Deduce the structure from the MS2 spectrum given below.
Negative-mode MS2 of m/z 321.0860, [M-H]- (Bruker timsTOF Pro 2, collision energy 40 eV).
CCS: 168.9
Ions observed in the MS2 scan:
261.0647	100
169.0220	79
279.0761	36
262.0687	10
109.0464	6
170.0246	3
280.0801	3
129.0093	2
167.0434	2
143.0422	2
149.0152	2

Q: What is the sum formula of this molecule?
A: C16H13F3N2O2
Q: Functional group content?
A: amide; benzene ring; aryl fluoride
Q: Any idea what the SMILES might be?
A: CC(=O)Nc1cc(F)c(F)cc1NC(=O)c1ccc(F)cc1C
